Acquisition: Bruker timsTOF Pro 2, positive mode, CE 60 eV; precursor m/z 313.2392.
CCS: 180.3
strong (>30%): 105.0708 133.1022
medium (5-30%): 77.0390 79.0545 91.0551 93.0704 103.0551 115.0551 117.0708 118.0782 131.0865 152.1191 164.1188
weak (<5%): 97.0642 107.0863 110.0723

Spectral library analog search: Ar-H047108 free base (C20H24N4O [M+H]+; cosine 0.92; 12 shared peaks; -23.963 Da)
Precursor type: [M+H]+
State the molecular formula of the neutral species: C19H28N4
What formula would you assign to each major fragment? 152.1191 C8H14N3+; 133.1022 C10H13+; 118.0782 C9H10+; 117.0708 C9H9+; 115.0551 C9H7+; 105.0708 C8H9+; 91.0551 C7H7+; 77.0390 C6H5+
Characteristic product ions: 91.0551 = benzyl/tropylium; 77.0390 = phenyl
Write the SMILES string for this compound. Cc1cc(C)c(CNCCc2nnc3n2CCCCC3)c(C)c1
